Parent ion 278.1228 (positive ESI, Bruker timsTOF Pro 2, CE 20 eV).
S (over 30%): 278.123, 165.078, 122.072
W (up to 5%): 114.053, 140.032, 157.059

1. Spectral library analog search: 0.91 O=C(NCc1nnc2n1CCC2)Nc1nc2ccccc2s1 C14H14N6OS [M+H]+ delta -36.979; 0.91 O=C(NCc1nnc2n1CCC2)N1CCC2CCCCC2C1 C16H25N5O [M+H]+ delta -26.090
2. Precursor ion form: [M+H]+
3. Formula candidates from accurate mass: C10H14F3N5O (+1.7 ppm), C7H16ClN9O (-4.0 ppm), C10H17F2N5S (-6.3 ppm), C9H18F3NO5 (+6.6 ppm); 16 CHNOPSFCl formulas within 10 ppm
4. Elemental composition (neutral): C10H14F3N5O
5. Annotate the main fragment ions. 165.078 C7H9N4O+; 122.072 C6H8N3+; 114.053 C3H7F3N+
6. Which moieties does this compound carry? urea; trifluoromethyl
7. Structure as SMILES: CN(CC(F)(F)F)C(=O)NC1CCCn2ncnc21
